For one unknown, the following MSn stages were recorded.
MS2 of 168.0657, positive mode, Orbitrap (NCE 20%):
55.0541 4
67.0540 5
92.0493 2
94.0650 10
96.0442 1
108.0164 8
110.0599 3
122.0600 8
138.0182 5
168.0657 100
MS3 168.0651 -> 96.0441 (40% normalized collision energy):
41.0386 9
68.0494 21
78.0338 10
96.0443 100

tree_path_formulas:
C8H10NO3+ -(C3H4O2)-> C5H6NO+
Q: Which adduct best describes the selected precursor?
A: [M+H]+
Q: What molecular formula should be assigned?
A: C8H9NO3
Q: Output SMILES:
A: O=C(O)c1coc(CC2CC2)n1
